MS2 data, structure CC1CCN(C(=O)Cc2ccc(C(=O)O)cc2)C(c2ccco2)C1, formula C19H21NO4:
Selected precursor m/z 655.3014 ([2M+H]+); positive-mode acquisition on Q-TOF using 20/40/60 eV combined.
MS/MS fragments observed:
strong (>30%): 328.155 [C19H22NO4+]
medium (5-30%): 98.097 [C6H12N+] 149.097 [C10H13O+] 260.128 [C15H18NO3+]
weak (<5%): 121.102 [C9H13+]
Collision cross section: 255.0
